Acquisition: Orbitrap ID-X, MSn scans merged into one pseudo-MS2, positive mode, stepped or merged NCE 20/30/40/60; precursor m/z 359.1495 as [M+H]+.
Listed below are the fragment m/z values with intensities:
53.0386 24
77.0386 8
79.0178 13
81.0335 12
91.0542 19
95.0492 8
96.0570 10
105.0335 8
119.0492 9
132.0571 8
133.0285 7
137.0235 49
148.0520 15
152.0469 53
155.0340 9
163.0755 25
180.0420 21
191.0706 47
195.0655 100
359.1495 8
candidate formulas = C20H22O6 (+1.6 ppm), C14H15FN10O (+2.2 ppm), C14H23F4N2O2P (-3.1 ppm), C14H18N10S (-4.0 ppm), C15H24Cl2N6 (-4.8 ppm); 40 CHNOPSFCl formulas within 5 ppm
formula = C20H22O6
diagnostic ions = 105.0335 = benzoyl; 91.0542 = benzyl/tropylium; 77.0386 = phenyl
smiles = c1cc(OC)c(OC)cc1C=CC(=O)c1c(OC)cc(OC)cc1OC
name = 3,4,2',4',6'-PENTAMETHOXYCHALCONE
